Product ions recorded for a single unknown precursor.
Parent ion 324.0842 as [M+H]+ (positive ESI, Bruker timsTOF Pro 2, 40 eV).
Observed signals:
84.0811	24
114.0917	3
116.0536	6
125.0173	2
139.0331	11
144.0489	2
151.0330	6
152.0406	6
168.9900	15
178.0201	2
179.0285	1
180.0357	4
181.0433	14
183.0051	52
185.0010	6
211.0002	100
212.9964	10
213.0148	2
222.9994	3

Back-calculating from [M+H]+, 324.0842 - 1.0073 yields a neutral mass of 323.0769 Da.
Against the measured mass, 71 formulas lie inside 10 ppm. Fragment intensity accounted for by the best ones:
C9H20F2NO5PS +0.4 ppm, 92%
C14H17N3O2S2 +2.2 ppm, 92%
C10H13F3N5O2P +3.2 ppm, 91%
C13H19ClFNO3S +3.4 ppm, 95%
C12H19FNO4PS +4.0 ppm, 95%
Equal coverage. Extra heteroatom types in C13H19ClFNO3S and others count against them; C14H17N3O2S2 stands (+2.2 ppm, RDBE 8).
How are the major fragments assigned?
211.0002 C8H7N2OS2+, loss of C6H11NO
183.0051 C7H7N2S2+, loss of C7H11NO2
181.0433 C8H9N2OS+, loss of C6H9NOS
168.9900 C6H5N2S2+, loss of C8H13NO2
152.0406 C7H8N2S+, loss of C7H10NO2S
151.0330 C7H7N2S+, loss of C7H11NO2S
139.0331 C6H7N2S+, loss of C8H11NO2S
116.0536 C5H10NS+, loss of C9H8N2O2S
84.0811 C5H10N+, loss of C9H8N2O2S2
Likely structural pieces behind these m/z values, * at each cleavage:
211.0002 *SCc1cc(=O)n2c(C)csc2n1
181.0433 *Cc1cc(=O)n2c(C)csc2n1
The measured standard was 3-[({3-methyl-5-oxo-5H-[1,3]thiazolo[3,2-a]pyrimidin-7-yl}methyl)sulfanyl]azepan-2-one (C14H17N3O2S2), SMILES Cc1csc2nc(CSC3CCCCNC3=O)cc(=O)n12.
